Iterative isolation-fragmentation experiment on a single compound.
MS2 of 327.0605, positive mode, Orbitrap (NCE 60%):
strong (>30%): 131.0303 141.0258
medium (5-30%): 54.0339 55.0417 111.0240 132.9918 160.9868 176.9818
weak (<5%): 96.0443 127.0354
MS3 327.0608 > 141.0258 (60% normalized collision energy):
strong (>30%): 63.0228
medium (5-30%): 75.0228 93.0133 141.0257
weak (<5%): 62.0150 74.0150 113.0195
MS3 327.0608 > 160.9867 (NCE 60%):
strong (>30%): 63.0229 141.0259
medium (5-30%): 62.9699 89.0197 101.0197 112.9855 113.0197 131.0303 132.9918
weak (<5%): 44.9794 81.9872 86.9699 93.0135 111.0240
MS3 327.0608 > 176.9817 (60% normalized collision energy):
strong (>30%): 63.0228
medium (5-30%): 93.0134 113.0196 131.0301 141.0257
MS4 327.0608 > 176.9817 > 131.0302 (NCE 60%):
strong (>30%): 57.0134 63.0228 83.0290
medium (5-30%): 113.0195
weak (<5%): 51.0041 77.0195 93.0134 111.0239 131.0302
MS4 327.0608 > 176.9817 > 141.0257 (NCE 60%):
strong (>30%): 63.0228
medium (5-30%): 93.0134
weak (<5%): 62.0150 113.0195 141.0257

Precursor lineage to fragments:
C14H13F2N2O3S+ -(C8H10N2O2)-> C6H3F2OS+
C14H13F2N2O3S+ -(C8H10N2O)-> C6H3F2O2S+
By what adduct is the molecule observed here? [M+H]+. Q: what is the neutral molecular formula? C14H12F2N2O3S. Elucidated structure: O=S(=O)(c1cc(F)cc(F)c1)N1CC(Oc2ccncc2)C1.
